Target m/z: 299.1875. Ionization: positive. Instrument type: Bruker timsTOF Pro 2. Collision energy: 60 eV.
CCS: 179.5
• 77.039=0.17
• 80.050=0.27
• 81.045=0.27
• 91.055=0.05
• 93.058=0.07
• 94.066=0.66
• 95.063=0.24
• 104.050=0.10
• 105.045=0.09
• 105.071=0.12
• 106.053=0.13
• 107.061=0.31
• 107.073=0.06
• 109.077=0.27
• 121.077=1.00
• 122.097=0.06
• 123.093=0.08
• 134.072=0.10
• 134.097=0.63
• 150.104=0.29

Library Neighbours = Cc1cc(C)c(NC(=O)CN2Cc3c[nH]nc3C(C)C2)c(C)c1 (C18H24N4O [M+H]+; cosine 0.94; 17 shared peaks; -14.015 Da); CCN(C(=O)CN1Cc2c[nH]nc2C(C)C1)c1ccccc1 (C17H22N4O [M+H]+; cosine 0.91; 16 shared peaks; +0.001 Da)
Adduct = [M+H]+
Candidate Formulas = C15H27N2O2P (-2.7 ppm), C17H22N4O (+2.9 ppm), C17H30S2 (+4.5 ppm), C16H26O5 (+7.4 ppm); 16 CHNOPSFCl formulas within 10 ppm
Formula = C17H22N4O
Fragments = 150.104 C8H12N3+, 134.097 C9H12N+, 121.077 C7H9N2+, 107.061 C6H7N2+, 94.066 C6H8N+
Groups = amide; tertiary amine; benzene ring; pyrazole
Smiles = Cc1ccc(NC(=O)CN2Cc3c[nH]nc3C(C)C2)cc1C
